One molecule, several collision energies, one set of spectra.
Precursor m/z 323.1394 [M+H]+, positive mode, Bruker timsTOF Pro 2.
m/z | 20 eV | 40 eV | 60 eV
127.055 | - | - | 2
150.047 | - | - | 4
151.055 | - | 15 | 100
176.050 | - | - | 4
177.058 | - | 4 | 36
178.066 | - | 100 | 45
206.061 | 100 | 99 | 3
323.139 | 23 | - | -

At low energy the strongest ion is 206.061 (C14H8NO+), but at high energy 151.055 (C12H7+) outgrows it.
1. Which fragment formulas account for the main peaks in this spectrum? 206.061 C14H8NO+; 178.066 C13H8N+; 177.058 C13H7N+; 151.055 C12H7+
2. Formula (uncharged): C19H18N2O3
3. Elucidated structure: N#Cc1ccccc1-c1ccccc1C(=O)NCC1COCCO1
4. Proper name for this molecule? 2'-cyano-N-[(1,4-dioxan-2-yl)methyl]-[1,1'-biphenyl]-2-carboxamide
